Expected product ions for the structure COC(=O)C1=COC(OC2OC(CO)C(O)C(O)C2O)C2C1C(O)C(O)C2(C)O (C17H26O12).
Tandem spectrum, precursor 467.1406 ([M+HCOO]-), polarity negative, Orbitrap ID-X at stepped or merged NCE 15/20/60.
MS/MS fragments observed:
m/z=44.9979, I=14
m/z=59.0135, I=10
m/z=71.0135, I=7
m/z=73.0292, I=15
m/z=101.0241, I=29
m/z=111.0085, I=14
m/z=259.0809, I=100
m/z=421.1330, I=63
